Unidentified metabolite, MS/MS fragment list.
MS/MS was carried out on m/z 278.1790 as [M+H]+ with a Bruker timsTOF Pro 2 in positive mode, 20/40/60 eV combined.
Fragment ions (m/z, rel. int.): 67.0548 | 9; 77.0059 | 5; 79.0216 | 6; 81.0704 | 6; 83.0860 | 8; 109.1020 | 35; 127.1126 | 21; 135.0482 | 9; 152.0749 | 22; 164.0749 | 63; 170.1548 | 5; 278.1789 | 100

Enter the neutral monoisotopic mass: 277.1712. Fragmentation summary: 164.0749 C6H14NO2S+, 152.0749 C5H14NO2S+, 135.0482 C5H11O2S+, 127.1126 C8H15O+, 109.1020 C8H13+, 83.0860 C6H11+, 79.0216 C2H7OS+, 67.0548 C5H7+. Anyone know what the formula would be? C13H27NO3S. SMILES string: CCS(=O)(=O)CC(C)NCC1CCOC1C(C)C. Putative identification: [1-(ethanesulfonyl)propan-2-yl]({[(2R,3R)-2-(propan-2-yl)oxolan-3-yl]methyl})amine.
